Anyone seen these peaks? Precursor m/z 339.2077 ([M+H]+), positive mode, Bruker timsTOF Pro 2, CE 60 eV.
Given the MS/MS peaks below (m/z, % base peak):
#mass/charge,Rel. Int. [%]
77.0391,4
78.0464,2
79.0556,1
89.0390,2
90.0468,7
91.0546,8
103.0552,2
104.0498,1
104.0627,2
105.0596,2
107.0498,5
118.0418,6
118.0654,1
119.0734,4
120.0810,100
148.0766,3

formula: C21H26N2O2
smiles: CNC(=O)c1ccc(CN2CC(c3ccccc3)OCC2(C)C)cc1
name: 4-[(5,5-dimethyl-2-phenylmorpholin-4-yl)methyl]-N-methylbenzamide
